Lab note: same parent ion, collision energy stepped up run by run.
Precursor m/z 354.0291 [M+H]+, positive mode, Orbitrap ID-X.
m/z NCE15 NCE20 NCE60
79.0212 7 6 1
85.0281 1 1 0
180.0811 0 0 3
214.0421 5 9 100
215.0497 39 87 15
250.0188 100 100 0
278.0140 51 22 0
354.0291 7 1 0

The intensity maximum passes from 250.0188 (C13H10Cl2N+) at low energy to 214.0421 (C13H9ClN+) at high energy.
What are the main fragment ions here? 278.0140 C14H10Cl2NO+, 250.0188 C13H10Cl2N+, 214.0421 C13H9ClN+. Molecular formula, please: C16H13Cl2NO4. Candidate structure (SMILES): O=C(O)COC(=O)Cc1ccccc1Nc1c(Cl)cccc1Cl. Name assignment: Aceclofenac.
